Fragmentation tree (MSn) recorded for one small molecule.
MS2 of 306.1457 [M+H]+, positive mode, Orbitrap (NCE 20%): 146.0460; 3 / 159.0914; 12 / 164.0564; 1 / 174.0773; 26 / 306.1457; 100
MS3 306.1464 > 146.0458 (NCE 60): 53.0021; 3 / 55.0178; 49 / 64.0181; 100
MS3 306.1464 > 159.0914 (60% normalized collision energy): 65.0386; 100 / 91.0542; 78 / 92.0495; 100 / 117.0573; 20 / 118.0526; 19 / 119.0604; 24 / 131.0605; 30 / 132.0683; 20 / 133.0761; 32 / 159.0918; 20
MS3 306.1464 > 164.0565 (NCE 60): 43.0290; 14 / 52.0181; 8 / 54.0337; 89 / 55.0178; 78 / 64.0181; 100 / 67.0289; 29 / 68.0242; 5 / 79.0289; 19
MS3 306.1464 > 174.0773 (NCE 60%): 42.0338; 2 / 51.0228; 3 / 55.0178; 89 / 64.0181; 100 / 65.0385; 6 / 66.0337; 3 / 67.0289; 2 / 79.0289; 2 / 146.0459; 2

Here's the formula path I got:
C16H16N7+ -(C10H12N2)-> C6H4N5+
C16H16N7+ -(C6H5N5)-> C10H11N2+
C16H16N7+ -(C8H8N2)-> C8H8N5+
Formula	C16H15N7
Smiles	n1(C2CN(c3ccc4nncn4n3)C2)c(C)nc2ccccc21
